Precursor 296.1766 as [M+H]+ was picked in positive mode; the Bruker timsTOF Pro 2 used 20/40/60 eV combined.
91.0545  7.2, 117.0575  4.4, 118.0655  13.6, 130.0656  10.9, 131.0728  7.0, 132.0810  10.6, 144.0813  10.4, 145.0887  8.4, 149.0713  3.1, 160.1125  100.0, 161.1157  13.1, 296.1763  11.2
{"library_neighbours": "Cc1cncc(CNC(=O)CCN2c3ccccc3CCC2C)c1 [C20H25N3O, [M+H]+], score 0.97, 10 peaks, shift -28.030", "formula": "C18H21N3O", "smiles": "O=C(CN1CCCCc2ccccc21)NCc1ccccn1"}
